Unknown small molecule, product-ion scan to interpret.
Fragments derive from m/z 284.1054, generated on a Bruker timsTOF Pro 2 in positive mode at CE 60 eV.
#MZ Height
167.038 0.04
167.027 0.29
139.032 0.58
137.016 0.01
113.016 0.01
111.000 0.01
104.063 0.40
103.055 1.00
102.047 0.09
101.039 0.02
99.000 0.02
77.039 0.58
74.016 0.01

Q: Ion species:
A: [M+H]+
Q: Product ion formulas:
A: 139.032 C8H8Cl+, 103.055 C8H7+, 77.039 C6H5+
Q: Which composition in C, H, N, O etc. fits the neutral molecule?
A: C14H18ClNO3
Q: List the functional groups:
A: carboxylic acid; amide; benzene ring; aryl chloride
Q: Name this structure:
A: 3-[(2-chloro-4,5-dimethylphenyl)formamido]-2-methylbutanoic acid
Q: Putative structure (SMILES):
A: c1(Cl)cc(C)c(C)cc1C(=O)NC(C)C(C)C(=O)O
